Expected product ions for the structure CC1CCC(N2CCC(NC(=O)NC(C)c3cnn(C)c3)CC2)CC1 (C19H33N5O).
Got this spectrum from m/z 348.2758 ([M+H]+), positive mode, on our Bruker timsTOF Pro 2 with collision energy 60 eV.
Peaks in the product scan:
strong (>30%): 109.0764 [C6H9N2+]
medium (5-30%): 84.0811 [C5H10N+] 82.0656 [C5H8N+] 97.1014 [C7H13+]
weak (<5%): 83.0604 [C4H7N2+] 68.0500 [C4H6N+] 127.0874 [C6H11N2O+]
